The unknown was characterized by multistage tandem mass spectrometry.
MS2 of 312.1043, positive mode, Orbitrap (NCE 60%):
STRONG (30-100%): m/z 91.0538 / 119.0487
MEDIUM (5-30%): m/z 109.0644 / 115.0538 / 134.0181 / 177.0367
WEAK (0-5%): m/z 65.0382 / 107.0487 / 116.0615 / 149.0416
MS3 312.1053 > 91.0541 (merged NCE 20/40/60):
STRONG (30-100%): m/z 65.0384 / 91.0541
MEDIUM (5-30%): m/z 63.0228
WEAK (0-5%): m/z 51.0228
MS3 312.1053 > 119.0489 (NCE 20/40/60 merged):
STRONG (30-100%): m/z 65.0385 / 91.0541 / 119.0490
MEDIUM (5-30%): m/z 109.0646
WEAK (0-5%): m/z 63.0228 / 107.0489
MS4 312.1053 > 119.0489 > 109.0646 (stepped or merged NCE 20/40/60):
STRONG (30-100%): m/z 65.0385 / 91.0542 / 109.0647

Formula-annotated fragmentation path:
C18H18NO2S+ -(C11H11NO2S)-> C7H7+
C18H18NO2S+ -(C10H11NOS)-> C8H7O+
ADDUCT	[M+H]+
FORMULA	C18H17NO2S
SMILES	Cc1ccccc1C(=O)NCCc1ccc(-c2ccoc2)s1
